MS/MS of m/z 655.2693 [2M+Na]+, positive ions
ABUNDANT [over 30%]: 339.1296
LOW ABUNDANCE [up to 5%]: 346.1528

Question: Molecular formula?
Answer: C15H19F3N2O2
Question: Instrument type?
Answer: Bruker timsTOF Pro 2
Question: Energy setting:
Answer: 20/40/60 eV combined
Question: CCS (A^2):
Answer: 243.4
